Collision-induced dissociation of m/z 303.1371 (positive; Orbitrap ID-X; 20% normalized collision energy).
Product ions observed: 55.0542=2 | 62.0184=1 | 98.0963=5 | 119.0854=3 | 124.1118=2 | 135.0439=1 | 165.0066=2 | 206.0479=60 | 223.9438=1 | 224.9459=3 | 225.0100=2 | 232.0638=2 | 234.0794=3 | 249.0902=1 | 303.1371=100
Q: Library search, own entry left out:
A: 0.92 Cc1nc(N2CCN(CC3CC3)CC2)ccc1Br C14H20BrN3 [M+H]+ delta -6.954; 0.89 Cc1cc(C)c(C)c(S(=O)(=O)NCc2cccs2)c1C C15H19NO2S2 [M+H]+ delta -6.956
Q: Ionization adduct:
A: [M+H]+
Q: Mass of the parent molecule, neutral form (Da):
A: 302.1298
Q: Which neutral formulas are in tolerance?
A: C16H19ClN4 (0.0 ppm), C13H22N2O4S (-0.7 ppm), C21H18O2 (-2.8 ppm), C14H23FN2S2 (+3.8 ppm), C15H23ClO4 (+4.4 ppm); 17 CHNOPSFCl formulas within 5 ppm
Q: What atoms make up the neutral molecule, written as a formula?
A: C16H19ClN4
Q: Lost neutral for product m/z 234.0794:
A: C4H7N
Q: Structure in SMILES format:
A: Clc1ccc2nc(N3CCN(C4CCC4)CC3)cnc2c1
